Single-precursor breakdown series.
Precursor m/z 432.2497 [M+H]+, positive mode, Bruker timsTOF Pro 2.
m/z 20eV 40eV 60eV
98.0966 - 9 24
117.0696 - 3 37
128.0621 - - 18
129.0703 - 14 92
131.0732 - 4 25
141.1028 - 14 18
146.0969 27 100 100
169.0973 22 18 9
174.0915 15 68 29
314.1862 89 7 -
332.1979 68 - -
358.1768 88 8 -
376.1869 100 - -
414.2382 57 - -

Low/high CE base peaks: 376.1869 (C19H26N3O5+) / 146.0969 (C10H12N+).
FORMULA	C23H33N3O5
SMILES	CC(C)(C)OC(=O)N1CCCCC1CNC(=O)C(=O)N1CCc2ccccc2C1CO
